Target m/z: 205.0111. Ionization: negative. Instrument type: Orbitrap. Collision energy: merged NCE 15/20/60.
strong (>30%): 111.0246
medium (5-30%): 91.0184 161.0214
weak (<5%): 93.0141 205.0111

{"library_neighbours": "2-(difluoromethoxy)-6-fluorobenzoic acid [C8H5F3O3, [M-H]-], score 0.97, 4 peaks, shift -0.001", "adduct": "[M-H]-", "formula": "C8H5F3O3", "fragments": "161.0214 C7H4F3O-; 111.0246 C6H4FO-; 91.0184 C6H3O-", "smiles": "O=C(O)c1ccc(F)cc1OC(F)F", "name": "2-(difluoromethoxy)-4-fluorobenzoic acid"}
